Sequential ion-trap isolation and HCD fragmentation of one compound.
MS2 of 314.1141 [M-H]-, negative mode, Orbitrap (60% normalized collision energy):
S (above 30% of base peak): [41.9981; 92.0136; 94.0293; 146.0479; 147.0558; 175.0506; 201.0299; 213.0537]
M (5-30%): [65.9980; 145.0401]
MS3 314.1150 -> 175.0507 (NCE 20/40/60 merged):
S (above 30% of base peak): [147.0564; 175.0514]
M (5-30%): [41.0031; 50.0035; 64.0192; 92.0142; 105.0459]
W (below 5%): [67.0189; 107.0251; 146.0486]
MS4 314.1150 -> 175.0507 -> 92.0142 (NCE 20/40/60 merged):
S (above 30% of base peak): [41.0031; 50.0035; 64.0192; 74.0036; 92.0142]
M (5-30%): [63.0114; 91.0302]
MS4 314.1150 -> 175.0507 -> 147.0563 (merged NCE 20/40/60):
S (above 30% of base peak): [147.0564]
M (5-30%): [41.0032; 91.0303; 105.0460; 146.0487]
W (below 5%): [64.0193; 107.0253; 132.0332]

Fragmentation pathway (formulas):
C16H16N3O4- -(C7H9NO2)-> C9H7N2O2- -(C4H5NO)-> C5H2NO-
C16H16N3O4- -(C7H9NO2)-> C9H7N2O2- -(CO)-> C8H7N2O-
1. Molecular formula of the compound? C16H17N3O4
2. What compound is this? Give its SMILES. N1(C(=O)c2c(C)nc(-c3ccco3)[nH]c2=O)CCC2CC2(O)C1
